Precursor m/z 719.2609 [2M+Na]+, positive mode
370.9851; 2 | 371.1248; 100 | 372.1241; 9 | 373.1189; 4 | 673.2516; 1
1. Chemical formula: C17H21ClN4O2
2. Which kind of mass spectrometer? Bruker timsTOF Pro 2
3. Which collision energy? stepped 20/40/60 eV
4. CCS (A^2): 256.0
